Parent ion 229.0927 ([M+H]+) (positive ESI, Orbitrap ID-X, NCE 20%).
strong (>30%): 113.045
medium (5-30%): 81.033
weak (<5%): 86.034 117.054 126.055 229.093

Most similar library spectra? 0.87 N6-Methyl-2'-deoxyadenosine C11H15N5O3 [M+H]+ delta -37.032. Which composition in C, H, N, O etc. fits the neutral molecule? C8H12N4O4. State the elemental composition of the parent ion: C8H13N4O4+. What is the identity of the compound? Decitabine. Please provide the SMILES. C1(CO)OC(n2cnc(N)nc2=O)CC1O.
